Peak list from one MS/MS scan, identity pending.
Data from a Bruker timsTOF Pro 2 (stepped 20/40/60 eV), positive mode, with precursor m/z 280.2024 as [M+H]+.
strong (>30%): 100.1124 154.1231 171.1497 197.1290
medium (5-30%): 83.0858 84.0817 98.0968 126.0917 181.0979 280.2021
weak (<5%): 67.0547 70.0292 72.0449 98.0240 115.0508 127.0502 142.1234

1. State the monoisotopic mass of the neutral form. 279.1947
2. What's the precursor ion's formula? C15H26N3O2+
3. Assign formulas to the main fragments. 197.1290 C10H17N2O2+; 171.1497 C9H19N2O+; 154.1231 C9H16NO+
4. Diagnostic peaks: 84.0817 = tetrahydropyridinium (piperidine type)
5. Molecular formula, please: C15H25N3O2
6. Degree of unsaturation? 5
7. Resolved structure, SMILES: CC1CCCCN1C(=O)CCNC(=O)NC1CC=CC1
